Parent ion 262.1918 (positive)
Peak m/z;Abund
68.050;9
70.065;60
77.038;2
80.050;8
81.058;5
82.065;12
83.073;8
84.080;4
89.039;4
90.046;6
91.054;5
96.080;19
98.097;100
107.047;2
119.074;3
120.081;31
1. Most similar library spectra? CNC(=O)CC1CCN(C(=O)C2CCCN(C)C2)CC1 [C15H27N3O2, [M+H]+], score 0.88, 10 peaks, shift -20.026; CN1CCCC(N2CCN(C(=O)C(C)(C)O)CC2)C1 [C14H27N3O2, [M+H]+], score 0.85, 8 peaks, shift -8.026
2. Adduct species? [M+H]+
3. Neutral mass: 261.1841
4. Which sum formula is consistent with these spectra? C15H23N3O
5. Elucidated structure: c1cc(CNCC2CCCN2C)ccc1C(=O)NC
6. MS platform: Bruker timsTOF Pro 2
7. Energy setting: 60 eV
8. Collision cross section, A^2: 160.7
